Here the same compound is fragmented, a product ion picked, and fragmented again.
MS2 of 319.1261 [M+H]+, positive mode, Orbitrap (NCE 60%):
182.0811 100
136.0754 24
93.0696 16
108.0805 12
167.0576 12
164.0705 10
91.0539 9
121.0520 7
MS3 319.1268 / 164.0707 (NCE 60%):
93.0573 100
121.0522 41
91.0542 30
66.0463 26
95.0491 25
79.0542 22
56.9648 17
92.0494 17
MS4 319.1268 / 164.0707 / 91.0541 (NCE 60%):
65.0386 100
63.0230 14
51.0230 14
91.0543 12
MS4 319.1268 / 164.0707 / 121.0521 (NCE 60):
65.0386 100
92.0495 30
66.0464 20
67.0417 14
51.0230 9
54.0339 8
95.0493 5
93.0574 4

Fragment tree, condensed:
C14H18F3N2O3+, minus C5H8F3NO gives C9H10NO2+, minus C2H3O gives C7H7NO+
Q: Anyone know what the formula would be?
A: C14H17F3N2O3
Q: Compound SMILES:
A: CC(C)c1ccc(C(=O)N2CCOC(C(F)(F)F)C2)c(=O)[nH]1
